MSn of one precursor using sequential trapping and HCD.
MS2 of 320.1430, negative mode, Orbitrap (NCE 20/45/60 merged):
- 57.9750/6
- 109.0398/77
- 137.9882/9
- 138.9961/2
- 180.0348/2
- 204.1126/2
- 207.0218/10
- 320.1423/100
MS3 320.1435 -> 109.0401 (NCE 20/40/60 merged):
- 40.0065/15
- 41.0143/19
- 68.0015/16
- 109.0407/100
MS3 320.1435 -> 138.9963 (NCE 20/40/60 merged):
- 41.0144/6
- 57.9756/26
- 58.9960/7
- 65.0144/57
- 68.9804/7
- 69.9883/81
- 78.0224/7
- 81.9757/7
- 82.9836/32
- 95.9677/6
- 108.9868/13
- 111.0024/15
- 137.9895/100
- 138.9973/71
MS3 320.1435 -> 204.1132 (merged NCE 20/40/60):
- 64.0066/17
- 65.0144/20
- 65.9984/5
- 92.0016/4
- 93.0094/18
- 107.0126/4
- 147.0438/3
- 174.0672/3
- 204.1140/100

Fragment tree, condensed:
C16H22N3O2S- -(C11H19NO)-> C5H3N2OS-
ADDUCT	[M-H]-
FORMULA	C16H23N3O2S
SMILES	CCC1CCCCN1C(=O)Cc1csc(NC(=O)C2CC2)n1
